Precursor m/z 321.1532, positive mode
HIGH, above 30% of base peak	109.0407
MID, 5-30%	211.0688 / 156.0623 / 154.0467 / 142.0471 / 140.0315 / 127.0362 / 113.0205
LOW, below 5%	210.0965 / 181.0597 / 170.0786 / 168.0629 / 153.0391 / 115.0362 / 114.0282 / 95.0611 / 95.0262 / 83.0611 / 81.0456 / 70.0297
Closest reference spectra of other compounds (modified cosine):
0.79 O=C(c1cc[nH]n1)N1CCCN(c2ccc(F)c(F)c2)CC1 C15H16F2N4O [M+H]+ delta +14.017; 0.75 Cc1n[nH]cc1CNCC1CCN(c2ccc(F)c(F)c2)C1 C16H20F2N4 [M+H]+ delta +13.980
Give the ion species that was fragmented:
[M+H]+
So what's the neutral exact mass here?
320.1449
Formulas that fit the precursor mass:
C11H16N10O2 (+0.5 ppm), C16H18F2N4O (+3.3 ppm), C10H20N6O6 (+4.7 ppm); 34 CHNOPSFCl formulas within 10 ppm
What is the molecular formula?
C16H18F2N4O
Q: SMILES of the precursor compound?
Cn1nccc1C(=O)N1CCCN(c2ccc(F)c(F)c2)CC1
Instrument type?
Bruker timsTOF Pro 2
CE:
60 eV
CCS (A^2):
164.9
